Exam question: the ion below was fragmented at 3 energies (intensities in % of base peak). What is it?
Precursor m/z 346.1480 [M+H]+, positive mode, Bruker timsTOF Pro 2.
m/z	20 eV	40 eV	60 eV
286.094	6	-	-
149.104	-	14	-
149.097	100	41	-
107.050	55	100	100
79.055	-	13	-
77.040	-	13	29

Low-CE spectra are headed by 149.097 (C10H13O+); high-CE spectra are headed by 107.050 (C7H7O+).
1. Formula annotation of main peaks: 149.097 C10H13O+, 107.050 C7H7O+, 79.055 C6H7+, 77.040 C6H5+
2. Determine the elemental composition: C19H23NO3S
3. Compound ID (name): N-(4-methylphenyl)-2-{[2-(propan-2-yloxy)phenyl]methanesulfinyl}acetamide
4. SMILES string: c1(C)ccc(NC(=O)CS(=O)Cc2ccccc2OC(C)C)cc1
